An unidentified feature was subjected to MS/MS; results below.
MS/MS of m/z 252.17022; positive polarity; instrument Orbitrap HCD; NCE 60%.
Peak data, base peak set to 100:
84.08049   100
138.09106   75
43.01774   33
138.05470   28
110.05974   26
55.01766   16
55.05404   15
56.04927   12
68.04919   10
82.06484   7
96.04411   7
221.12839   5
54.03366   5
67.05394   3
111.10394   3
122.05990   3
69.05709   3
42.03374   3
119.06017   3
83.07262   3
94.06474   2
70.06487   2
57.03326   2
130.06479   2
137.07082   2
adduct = [M+H]+
neutral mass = 251.1634
precursor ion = C13H22N3O2+
fragments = 138.09106 C8H12NO+, 138.05470 C7H8NO2+, 110.05974 C6H8NO+, 84.08049 C5H10N+, 56.04927 C3H6N+, 55.05404 C4H7+, 55.01766 C3H3O+, 43.01774 C2H3O+
formula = C13H21N3O2
rdbe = 5
groups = amide, secondary amine, pyrrolidine
smiles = CNCC1CCCN1C(=O)CCc1cc(C)on1
